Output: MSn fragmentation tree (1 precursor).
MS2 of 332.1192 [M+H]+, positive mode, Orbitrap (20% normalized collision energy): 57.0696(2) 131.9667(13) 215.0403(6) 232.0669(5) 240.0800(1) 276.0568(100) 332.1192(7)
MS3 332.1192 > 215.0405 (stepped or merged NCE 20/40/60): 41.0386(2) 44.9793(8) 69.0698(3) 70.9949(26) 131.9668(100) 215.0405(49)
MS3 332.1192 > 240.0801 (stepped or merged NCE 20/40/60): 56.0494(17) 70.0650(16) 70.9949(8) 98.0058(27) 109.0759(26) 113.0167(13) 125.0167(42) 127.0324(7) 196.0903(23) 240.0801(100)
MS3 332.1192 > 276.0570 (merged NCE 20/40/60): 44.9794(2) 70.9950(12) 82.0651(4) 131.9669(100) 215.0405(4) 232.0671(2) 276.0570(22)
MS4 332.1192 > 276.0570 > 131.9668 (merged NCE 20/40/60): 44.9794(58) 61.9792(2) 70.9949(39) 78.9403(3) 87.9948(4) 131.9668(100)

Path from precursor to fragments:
C14H23ClN3O2S+ -(C5H11NO2)-> C9H12ClN2S+
C14H23ClN3O2S+ -(C4H9Cl)-> C10H14N3O2S+
C14H23ClN3O2S+ -(C4H8)-> C10H15ClN3O2S+ -(C6H12N2O2)-> C4H3ClNS+
- Based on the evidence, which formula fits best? C14H22ClN3O2S
- Inferred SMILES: CC(C)(C)OC(=O)NC1CCN(Cc2cnc(Cl)s2)CC1
